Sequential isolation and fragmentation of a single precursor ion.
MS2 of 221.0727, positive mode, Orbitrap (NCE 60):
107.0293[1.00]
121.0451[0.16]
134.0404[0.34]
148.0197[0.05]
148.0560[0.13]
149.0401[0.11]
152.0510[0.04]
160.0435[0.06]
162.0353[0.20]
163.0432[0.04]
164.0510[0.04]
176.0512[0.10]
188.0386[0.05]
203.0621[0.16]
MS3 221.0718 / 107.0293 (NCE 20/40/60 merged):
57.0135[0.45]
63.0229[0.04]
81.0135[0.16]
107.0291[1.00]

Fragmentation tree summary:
C11H10FN2O2+, minus C4H6N2O2 gives C7H4F+
- Determine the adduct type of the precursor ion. [M+H]+
- Determine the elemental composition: C11H9FN2O2
- Structure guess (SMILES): Cn1cncc1-c1cc(F)ccc1C(=O)O
